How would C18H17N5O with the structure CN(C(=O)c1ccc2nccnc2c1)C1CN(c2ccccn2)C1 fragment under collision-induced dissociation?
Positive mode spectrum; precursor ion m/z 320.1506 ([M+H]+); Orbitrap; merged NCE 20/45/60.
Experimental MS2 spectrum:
large (> 30 %) | 133.0758 [C8H9N2+] / 320.1504 [C18H18N5O+]
medium (5–30 %) | 96.0442 [C5H6NO+] / 107.0602 [C6H7N2+] / 134.0599 / 157.0394 [C9H5N2O+] / 170.0713 [C10H8N3+]
small (≤ 5 %) | 78.0337 [C5H4N+] / 106.0650 [C7H8N+] / 116.0493 [C8H6N+] / 118.0525 [C7H6N2+] / 132.0681 [C8H8N2+] / 147.0552 / 151.0866 / 157.0513 / 288.1248 [C17H14N5+] / 302.1405 [C18H16N5+]
